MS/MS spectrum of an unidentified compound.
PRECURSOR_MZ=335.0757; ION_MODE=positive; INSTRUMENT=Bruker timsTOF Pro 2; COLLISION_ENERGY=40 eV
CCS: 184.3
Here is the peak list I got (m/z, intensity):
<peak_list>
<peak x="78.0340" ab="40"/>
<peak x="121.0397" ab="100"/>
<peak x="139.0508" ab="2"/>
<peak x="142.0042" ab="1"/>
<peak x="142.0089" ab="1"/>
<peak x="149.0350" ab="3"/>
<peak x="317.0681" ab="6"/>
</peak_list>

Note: [M+H]+ assumed; M = 335.0757 - 1.0073 = 334.0684 Da.
Formula: C15H9F3N4O2, +2.0 ppm, RDBE 12 (one of 103 candidates at 10 ppm).
Fragment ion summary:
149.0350 C7H5N2O2+, loss of C8H5F3N2
121.0397 C6H5N2O+, loss of C9H5F3N2O
78.0340 C5H4N+, loss of C10H6F3N3O2
Fragment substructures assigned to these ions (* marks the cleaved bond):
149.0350 *C(=O)c1ccc(C(N)=O)cn1
121.0397 *c1ccc(C(N)=O)cn1
78.0340 *c1ccc(*)nc1
Result: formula C15H9F3N4O2, SMILES c1cc(C#N)c(C(F)(F)F)cc1NC(=O)c1ccc(C(N)=O)cn1
